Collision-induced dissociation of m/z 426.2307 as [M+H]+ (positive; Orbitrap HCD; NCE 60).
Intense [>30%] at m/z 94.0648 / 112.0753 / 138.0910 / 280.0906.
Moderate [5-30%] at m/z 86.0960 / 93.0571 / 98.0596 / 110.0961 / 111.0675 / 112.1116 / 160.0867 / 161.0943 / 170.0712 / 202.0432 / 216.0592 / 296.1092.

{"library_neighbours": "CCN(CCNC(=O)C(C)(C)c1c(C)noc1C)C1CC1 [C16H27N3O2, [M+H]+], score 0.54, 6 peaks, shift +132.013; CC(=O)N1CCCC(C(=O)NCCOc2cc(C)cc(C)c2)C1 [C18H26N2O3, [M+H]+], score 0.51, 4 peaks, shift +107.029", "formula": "C23H31N5OS", "smiles": "O=C(NCCN1CCCCC1)C1CCN(c2nccnc2Sc2ccccc2)CC1", "name": "1-[3-(PHENYLSULFANYL)PYRAZIN-2-YL]-N-[2-(PIPERIDIN-1-YL)ETHYL]PIPERIDINE-4-CARBOXAMIDE"}
